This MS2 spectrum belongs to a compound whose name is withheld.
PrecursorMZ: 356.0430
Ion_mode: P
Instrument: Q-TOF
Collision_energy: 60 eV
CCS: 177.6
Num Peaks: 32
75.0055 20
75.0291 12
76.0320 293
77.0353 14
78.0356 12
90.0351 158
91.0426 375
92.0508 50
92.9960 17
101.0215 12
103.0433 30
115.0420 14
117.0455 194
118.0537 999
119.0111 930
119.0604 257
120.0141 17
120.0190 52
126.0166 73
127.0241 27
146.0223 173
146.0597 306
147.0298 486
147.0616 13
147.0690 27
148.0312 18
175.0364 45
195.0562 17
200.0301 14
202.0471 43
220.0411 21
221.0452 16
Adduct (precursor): [M+H]+. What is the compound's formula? C13H8F3N5O2S. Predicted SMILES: O=S(=O)(Nc1ccc(F)c(F)c1F)c1cccc(-n2cnnn2)c1.
